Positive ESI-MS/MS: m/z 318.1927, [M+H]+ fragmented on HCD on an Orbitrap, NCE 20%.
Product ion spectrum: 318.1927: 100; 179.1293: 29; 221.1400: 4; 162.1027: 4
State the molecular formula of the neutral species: C16H23N5O2
Which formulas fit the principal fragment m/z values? 221.1400 C11H17N4O+, 179.1293 C9H15N4+, 162.1027 C9H12N3+
Resolved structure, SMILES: O=C(CC1CCCC(=O)N1)NCc1nnc(C2CC2)n1C1CC1
Compound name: N-[(4,5-dicyclopropyl-4H-1,2,4-triazol-3-yl)methyl]-2-(6-oxopiperidin-2-yl)acetamide
